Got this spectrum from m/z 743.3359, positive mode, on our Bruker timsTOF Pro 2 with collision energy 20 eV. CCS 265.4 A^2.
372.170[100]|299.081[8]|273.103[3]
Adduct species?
[2M+H]+
Which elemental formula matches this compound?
C15H25N5O4S
Structural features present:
amide; imide; urea; thioether
Annotated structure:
CC(Sc1n[nH]c(=O)n1CC1CCCO1)C(=O)NC(=O)NC(C)(C)C
Record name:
3-tert-butyl-1-[2-({5-oxo-4-[(oxolan-2-yl)methyl]-4,5-dihydro-1H-1,2,4-triazol-3-yl}sulfanyl)propanoyl]urea
